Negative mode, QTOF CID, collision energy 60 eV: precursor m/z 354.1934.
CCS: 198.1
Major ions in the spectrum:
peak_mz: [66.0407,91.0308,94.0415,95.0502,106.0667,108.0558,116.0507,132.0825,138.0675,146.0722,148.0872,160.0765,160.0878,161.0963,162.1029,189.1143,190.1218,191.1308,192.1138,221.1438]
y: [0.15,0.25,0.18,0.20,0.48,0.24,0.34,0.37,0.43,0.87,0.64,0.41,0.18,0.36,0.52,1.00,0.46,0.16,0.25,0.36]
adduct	[M-H]-
candidate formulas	C19H25N5O2 (-0.4 ppm), C16H29ClF3N3 (+1.3 ppm), C11H29N7O4S (+1.4 ppm), C19H30FNO2S (+7.2 ppm), C14H31FN3O4P (-8.3 ppm); 30 CHNOPSFCl formulas within 10 ppm
formula	C19H25N5O2
fragments	189.1143 C10H13N4-; 148.0872 C8H10N3-; 146.0722 C8H8N3-
groups	amide; methoxy; pyrrolidine
smiles	COCc1n[nH]c(C2CN(C(=O)c3cccn3C3CC3)CC2C2CC2)n1
